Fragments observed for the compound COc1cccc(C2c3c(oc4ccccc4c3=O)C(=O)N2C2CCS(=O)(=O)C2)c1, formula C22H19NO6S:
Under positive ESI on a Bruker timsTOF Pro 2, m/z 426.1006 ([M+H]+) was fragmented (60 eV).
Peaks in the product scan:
200.035 (100)
172.040 (52)
121.029 (48)
250.062 (43)
222.067 (40)
263.068 (39)
264.071 (38)
221.061 (30)
160.076 (28)
234.067 (28)
145.065 (27)
265.078 (26)
119.016 (22)
248.072 (21)
249.054 (21)
235.072 (20)
CCS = 197.4
